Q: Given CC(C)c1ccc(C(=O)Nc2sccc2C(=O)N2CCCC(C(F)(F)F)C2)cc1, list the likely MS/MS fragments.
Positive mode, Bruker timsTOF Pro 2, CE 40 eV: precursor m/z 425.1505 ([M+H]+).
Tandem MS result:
{91.0544, 2}(C7H7+) {119.0856, 2}(C9H11+) {147.0807, 100}(C10H11O+) {154.0841, 36}(C6H11F3N+) {272.0743, 26}(C15H14NO2S+) {274.0726, 2}
